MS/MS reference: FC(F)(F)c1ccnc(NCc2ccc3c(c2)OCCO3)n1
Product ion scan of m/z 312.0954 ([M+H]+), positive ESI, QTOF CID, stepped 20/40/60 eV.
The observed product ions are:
- 77.039 | 0.13 C6H5+
- 91.054 | 0.04 C7H7+
- 93.070 | 0.03 C7H9+
- 102.015 | 0.07
- 103.055 | 0.02 C8H7+
- 105.034 | 0.06 C7H5O+
- 121.065 | 0.07 C8H9O+
- 123.044 | 0.16 C7H7O2+
- 129.026 | 0.08 C5H3F2N2+
- 131.049 | 0.03 C9H7O+
- 147.017 | 0.02 C5H2F3N2+
- 149.060 | 0.95 C9H9O2+
- 156.037 | 0.09 C6H4F2N3+
- 176.044 | 1.00 C6H5F3N3+
Collision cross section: 166.0
